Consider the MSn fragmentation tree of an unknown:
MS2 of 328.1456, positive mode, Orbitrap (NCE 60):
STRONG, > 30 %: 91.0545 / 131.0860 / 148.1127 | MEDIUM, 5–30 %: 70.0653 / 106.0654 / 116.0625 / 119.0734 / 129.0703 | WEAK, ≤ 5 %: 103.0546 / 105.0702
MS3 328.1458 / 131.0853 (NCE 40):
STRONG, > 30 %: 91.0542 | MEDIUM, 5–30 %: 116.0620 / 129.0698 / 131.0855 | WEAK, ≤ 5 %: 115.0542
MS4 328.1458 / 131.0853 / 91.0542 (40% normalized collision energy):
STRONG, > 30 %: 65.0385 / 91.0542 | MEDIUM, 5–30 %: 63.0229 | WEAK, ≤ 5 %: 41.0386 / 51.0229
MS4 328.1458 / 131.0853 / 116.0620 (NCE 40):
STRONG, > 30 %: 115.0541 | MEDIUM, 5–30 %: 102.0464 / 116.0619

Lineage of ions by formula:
C18H19FN3O2+, minus C8H8FN3O2 gives C10H11+, minus C3H4 gives C7H7+
C18H19FN3O2+, minus C8H8FN3O2 gives C10H11+, minus CH3 gives C9H8+
1. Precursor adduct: [M+H]+
2. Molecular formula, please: C18H18FN3O2
3. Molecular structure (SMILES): NC(=O)c1cc(NC(=O)NC2(Cc3ccccc3)CC2)ccc1F
